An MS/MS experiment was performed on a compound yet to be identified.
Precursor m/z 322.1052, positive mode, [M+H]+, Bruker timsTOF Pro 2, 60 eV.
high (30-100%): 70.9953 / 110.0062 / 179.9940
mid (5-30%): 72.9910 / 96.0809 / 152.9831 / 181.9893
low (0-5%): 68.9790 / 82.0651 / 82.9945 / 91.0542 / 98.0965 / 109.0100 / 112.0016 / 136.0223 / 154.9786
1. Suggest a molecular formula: C15H19N3OS2
2. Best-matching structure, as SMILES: CC1(C(N)=O)CCCCN1Cc1csc(-c2ccsc2)n1
